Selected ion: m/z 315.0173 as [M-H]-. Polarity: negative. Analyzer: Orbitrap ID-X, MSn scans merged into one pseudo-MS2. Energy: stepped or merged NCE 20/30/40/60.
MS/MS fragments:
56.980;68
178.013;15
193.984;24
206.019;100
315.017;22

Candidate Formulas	C11H13ClF3O3P (+0.9 ppm), C9H10F2O10 (+1.2 ppm), C10H14F2O5S2 (-1.6 ppm), C14H9FN4S2 (-2.2 ppm), C12H12O8S (-2.3 ppm); 43 CHNOPSFCl formulas within 5 ppm
Formula	C14H9FN4S2
Precursor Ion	C14H8FN4S2-
Fragments	206.019 C9H5FN3S-, 56.980 C2HS-
Smiles	Fc1ccc(-c2nnc3n2N=C(c2cccs2)CS3)cc1
